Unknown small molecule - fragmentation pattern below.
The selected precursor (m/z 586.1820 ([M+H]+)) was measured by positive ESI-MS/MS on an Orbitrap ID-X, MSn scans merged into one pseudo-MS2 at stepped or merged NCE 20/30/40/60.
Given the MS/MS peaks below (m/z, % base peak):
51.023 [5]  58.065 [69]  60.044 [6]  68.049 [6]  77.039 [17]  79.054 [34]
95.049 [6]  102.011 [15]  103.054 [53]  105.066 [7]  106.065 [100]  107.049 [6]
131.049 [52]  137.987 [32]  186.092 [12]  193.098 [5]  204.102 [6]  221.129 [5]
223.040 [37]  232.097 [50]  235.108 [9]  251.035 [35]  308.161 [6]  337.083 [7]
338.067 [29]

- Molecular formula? C25H33Cl2N5O7
- Structure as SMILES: CCC1NC(=O)C2C(Cl)C(Cl)CN2C(=O)C(C(C)O)NC(=O)CC(c2ccccc2)NC(=O)C(CO)NC1=O
- Which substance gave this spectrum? Astin A
